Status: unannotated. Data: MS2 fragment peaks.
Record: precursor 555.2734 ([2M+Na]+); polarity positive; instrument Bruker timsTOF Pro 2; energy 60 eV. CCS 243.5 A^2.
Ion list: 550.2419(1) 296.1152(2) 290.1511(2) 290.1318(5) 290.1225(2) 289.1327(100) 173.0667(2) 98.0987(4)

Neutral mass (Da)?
266.1419
Deduce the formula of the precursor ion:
C34H36N4NaO2+
Identify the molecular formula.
C17H18N2O
What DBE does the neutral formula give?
10
Anyone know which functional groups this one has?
amide, benzene ring, pyridine
Suggested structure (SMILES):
Cc1cccc(C(=O)N(C)C2CCc3ccccc32)n1
Exam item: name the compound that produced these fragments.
N-(2,3-dihydro-1H-inden-1-yl)-N,6-dimethylpyridine-2-carboxamide
